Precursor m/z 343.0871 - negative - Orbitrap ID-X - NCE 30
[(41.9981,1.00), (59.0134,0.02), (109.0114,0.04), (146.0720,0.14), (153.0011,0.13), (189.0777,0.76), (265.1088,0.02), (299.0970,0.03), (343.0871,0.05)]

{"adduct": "[M-H]-", "candidate_formulas": "C16H16N4O3S (+0.2 ppm), C24H12N2O (-1.7 ppm), C9H22ClN6O2PS (-2.1 ppm), C10H22Cl2N6OS (-2.6 ppm), C9H19ClFN6O3P (+4.3 ppm); 44 CHNOPSFCl formulas within 5 ppm", "formula": "C16H16N4O3S", "precursor_ion": "C16H15N4O3S-", "fragments": "189.0777 C9H9N4O-, 153.0011 C7H5O2S-, 146.0720 C8H8N3-, 109.0114 C6H5S-, 41.9981 CNO-", "rdbe": "11", "smiles": "Cc1cc2ncc(C(=O)NC(CC(=O)O)c3cccs3)c(C)n2n1"}
